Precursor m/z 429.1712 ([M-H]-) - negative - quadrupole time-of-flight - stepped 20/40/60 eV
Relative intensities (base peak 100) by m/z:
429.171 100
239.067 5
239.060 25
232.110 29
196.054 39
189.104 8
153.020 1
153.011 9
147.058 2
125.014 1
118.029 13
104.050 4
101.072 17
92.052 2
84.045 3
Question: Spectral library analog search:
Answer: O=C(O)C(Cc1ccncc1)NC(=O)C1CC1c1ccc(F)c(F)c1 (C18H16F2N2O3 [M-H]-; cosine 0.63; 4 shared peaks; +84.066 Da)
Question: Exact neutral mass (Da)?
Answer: 430.1772
Question: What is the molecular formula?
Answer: C22H27ClN4O3
Question: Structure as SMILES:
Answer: CC(C)NC(=O)Nc1ccc(CNC(=O)N2CCOC(c3ccccc3Cl)C2)cc1
